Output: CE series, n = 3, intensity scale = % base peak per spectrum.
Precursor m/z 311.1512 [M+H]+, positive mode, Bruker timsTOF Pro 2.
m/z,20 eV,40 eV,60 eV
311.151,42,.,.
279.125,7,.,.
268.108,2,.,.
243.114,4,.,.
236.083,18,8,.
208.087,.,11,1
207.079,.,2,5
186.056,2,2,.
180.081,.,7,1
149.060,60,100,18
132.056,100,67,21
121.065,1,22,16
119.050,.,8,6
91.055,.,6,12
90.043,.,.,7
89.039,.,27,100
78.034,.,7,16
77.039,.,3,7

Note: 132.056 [C7H6N3+] is the top peak at low CE, replaced by 89.039 [C7H5+] once the energy is high.
{"fragments": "236.083 C14H10N3O+; 149.060 C9H9O2+; 132.056 C7H6N3+; 121.065 C8H9O+; 91.055 C7H7+; 89.039 C7H5+", "formula": "C17H18N4O2", "smiles": "O=C(c1cccc(COC)c1)N(C)Cc1nnc2ccccn12", "name": "3-(methoxymethyl)-N-methyl-N-({[1,2,4]triazolo[4,3-a]pyridin-3-yl}methyl)benzamide"}
